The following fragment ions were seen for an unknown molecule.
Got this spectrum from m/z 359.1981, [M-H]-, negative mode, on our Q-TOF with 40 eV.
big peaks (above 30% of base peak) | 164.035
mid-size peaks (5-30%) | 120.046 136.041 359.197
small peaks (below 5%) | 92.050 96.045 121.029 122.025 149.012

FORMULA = C20H28N2O4
SMILES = Cc1cc(O)cc(=O)n1CC(=O)N1CC(C)(C)OC2(CC3CCC2C3)C1
